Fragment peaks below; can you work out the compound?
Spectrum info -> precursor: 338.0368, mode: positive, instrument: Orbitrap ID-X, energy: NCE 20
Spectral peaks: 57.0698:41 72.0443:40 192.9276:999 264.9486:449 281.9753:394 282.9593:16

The [M+H]+ assignment implies a neutral mass of 338.0368 - 1.0073 = 337.0295 Da.
56 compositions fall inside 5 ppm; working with C13H17Cl2NO3S (-3.3 ppm; RDBE 5).
Sub-formulas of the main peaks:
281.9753 C9H10Cl2NO3S+, loss of butene (C4H8)
264.9486 C9H7Cl2O3S+, loss of C4H11N
192.9276 C6H3Cl2OS+, loss of C7H15NO2
72.0443 C3H6NO+, loss of C10H12Cl2O2S
57.0698 C4H9+, loss of C9H9Cl2NO3S; butyl cation
Rough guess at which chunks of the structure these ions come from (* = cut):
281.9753 *NC(=O)CCS(=O)(=O)c1cc(Cl)ccc1Cl
264.9486 *C(=O)CCS(=O)(=O)c1cc(Cl)ccc1Cl
72.0443 *CCC(=O)N*
57.0698 *C(C)(C)C
It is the C13H17Cl2NO3S compound drawn as C(CC(=O)NC(C)(C)C)S(=O)(=O)c1cc(Cl)ccc1Cl.
Isomers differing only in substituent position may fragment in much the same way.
